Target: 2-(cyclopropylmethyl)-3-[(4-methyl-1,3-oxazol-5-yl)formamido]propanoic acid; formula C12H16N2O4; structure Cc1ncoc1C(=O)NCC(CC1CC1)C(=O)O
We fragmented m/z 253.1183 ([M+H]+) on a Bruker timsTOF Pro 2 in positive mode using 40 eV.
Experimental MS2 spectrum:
81.071=0.42 C6H9+
82.030=0.09 C4H4NO+
110.024=1.00 C5H4NO2+
